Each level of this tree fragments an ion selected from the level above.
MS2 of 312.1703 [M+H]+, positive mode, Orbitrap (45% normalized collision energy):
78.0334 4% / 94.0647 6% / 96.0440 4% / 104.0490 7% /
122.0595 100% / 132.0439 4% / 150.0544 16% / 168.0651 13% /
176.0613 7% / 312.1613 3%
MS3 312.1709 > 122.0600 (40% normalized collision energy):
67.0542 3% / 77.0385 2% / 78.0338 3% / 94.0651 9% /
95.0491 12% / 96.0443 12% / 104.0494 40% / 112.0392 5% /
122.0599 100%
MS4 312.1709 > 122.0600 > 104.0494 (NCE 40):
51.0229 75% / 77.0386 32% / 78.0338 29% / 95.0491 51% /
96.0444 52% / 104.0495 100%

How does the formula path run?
C18H22N3O2+ -(C11H14N2O)-> C7H8NO+ -(H2O)-> C7H6N+
1. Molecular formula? C18H21N3O2
2. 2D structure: CCOc1cccnc1C(=O)N1CCC(Cc2ccncc2)C1
